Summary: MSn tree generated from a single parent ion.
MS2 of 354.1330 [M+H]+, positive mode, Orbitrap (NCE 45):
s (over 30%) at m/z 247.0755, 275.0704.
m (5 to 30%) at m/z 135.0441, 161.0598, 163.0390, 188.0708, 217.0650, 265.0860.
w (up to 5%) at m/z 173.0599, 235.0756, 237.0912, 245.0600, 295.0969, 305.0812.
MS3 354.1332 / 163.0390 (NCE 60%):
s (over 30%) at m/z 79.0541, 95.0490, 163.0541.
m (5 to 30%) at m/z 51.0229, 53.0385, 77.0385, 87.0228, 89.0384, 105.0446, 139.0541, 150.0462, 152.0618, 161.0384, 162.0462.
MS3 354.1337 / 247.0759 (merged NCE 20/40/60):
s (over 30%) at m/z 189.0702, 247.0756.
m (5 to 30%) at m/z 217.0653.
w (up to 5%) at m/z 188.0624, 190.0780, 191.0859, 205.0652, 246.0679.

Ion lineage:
C20H20NO5+, minus C11H13NO2 gives C9H7O3+
C20H20NO5+, minus C3H9NO3 gives C17H11O2+
What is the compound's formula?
C20H19NO5
Tentative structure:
CN1Cc2c(ccc3c2OCO3)C2C(O)Cc3cc4c(cc3C21)OCO4
What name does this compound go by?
Chelidonine
Taxonomic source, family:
Papaveraceae
